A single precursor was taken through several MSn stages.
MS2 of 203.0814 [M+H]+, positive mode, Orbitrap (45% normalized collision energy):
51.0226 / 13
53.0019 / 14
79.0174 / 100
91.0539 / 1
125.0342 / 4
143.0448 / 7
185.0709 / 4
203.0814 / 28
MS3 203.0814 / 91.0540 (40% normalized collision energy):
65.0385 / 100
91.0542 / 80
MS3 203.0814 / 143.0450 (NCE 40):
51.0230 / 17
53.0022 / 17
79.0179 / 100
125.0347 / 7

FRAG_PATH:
C11H11N2O2+, minus C4H4N2O2 gives C7H7+
- Formula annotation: C11H10N2O2
- Identify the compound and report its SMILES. O=C(O)c1cc(Cc2ccccc2)[nH]n1
